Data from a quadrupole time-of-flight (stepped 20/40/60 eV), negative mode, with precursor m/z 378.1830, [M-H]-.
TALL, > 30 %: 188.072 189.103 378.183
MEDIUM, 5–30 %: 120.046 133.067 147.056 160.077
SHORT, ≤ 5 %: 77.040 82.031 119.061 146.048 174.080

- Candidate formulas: C22H25N3O3 (+1.8 ppm), C14H26F5N3O3 (+2.2 ppm), C22H28ClF2N (+6.4 ppm), C19H35Cl2NS (+9.4 ppm); 58 CHNOPSFCl formulas within 10 ppm
- Assigned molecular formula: C22H25N3O3
- What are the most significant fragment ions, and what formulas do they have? 189.103 C11H13N2O-; 188.072 C11H10NO2-; 160.077 C10H10NO-; 147.056 C8H7N2O-; 133.067 C9H9O-; 120.046 C7H6NO-; 77.040 C6H5-
- Structure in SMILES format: Cc1cc(NC(=O)CCCNC(=O)c2ccccc2)ccc1N1CCCC1=O
